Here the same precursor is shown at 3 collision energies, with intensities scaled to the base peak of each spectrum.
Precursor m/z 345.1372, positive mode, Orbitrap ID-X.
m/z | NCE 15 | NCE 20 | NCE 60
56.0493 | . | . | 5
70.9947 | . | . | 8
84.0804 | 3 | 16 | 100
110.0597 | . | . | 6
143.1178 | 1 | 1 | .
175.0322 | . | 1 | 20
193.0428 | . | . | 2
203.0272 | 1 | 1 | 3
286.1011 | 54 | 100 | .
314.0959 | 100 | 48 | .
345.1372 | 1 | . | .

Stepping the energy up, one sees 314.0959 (C16H16N3O2S+) lose its lead to 84.0804 (C5H10N+).
Precursor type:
[M+H]+
Formula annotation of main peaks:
314.0959 C16H16N3O2S+; 286.1011 C15H16N3OS+; 175.0322 C9H7N2S+; 84.0804 C5H10N+
Based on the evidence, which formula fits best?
C17H20N4O2S
Which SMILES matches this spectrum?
CNC(=O)C1CCCCN1C(=O)Cc1csc(-c2cccnc2)n1
